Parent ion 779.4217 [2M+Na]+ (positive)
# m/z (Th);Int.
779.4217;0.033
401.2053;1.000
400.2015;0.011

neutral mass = 378.2155
formula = C20H30N2O5
instrument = Bruker timsTOF Pro 2
collision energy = 20/40/60 eV combined
ccs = 276.4
